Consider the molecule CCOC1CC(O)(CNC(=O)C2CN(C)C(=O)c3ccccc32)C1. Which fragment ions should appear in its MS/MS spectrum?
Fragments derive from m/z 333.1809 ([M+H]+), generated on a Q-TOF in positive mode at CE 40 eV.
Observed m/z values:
- less abundant (5-30%): 82.0656 [C5H8N+]	83.0494 [C5H7O+]	89.0389 [C7H5+]	117.0336 [C8H5O+]	119.0499 [C8H7O+]	135.0447 [C8H7O2+]	144.0449 [C9H6NO+]	146.0604 [C9H8NO+]	180.0815 [C13H10N+]	183.0707	188.1070 [C12H14NO+]	216.1023 [C13H14NO2+]
- abundant (above 30% of base peak): 134.0602 [C8H8NO+]	145.0286 [C9H5O2+]	160.0764 [C10H10NO+]	162.0558 [C9H8NO2+]	198.0918 [C13H12NO+]	226.0863 [C14H12NO2+]
CCS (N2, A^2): 178.3
